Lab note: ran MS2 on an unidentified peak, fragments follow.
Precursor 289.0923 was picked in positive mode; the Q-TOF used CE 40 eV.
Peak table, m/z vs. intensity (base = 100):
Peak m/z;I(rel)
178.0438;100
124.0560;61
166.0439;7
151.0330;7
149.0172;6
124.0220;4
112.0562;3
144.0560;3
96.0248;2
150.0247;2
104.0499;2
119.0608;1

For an [M+H]+ ion, the uncharged species has mass 289.0923 - 1.0073 = 288.0850 Da.
10 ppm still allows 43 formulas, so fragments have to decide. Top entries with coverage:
C14H13FN4S +1.8 ppm, 99%
C11H14F2N4OS -2.1 ppm, 99%
C7H21N4O2PS2 +2.3 ppm, 83%
C10H18F2O5S +2.5 ppm, 85%
C13H15ClF2N2O +3.2 ppm, 90%
Tie-break: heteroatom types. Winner C14H13FN4S (+1.8 ppm, RDBE 10); runner-up C11H14F2N4OS needs more element kinds.
How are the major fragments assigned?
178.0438 C8H8N3S+, loss of C6H6FN
166.0439 C7H8N3S+, loss of C7H6FN
151.0330 C7H7N2S+, loss of C7H7FN2
149.0172 C7H5N2S+, loss of C7H9FN2
124.0560 C7H7FN+, loss of C7H7N3S
112.0562 C6H7FN+, loss of C8H7N3S
Likely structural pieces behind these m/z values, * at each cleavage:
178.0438 *CNc1ncnc2sc(C)cc12
166.0439 *Nc1ncnc2sc(C)cc12
151.0330 *c1ncnc2sc(C)cc12
149.0172 *c1ncnc2sc(C)cc12
Structure: Cc1cc2c(NCCc3ncccc3F)ncnc2s1 (C14H13FN4S).
